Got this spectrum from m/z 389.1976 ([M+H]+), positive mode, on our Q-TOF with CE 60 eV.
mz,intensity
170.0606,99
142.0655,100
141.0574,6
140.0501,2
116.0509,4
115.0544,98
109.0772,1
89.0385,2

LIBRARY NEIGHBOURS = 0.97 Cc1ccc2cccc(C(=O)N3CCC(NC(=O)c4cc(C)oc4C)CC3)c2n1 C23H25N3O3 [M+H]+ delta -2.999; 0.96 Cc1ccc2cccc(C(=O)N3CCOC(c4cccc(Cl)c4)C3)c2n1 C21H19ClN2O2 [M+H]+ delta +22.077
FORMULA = C23H24N4O2
PRECURSOR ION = C23H25N4O2+
SMILES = Cc1ccc(NC(=O)C2CCN(C(=O)c3cccc4ccc(C)nc34)CC2)nc1
